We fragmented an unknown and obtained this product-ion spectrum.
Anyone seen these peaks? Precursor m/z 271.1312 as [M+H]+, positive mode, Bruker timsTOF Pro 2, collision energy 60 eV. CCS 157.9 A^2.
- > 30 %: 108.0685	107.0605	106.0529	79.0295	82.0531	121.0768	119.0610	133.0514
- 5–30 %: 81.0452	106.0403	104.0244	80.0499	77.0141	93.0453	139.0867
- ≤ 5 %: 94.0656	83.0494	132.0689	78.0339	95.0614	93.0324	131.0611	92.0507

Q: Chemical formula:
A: C13H14N6O
Q: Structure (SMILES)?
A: N#Cc1nccnc1NCC1CCOC1c1ncc[nH]1
